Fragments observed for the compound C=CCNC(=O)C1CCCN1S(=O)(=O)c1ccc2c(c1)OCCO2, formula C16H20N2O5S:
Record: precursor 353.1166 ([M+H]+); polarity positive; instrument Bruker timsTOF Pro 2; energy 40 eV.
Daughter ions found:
70.0651 9.9 [C4H8N+], 107.0129 13.8 [C6H3O2+], 135.0446 100.0 [C8H7O2+], 151.0396 18.7, 163.0508 7.0, 199.0066 52.8 [C8H7O4S+], 201.0049 3.2, 268.0642 3.4 [C12H14NO4S+]
Collision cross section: 179.2
